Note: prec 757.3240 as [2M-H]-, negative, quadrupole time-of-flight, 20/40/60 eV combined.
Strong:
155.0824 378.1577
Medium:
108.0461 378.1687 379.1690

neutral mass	379.1663
formula	C19H26ClN3O3
fragments	155.0824 C7H11N2O2-, 108.0461 C6H6NO-
smiles	CC(C)C(CNC(=O)N1CCC2(CC1)NC(=O)CO2)c1ccc(Cl)cc1
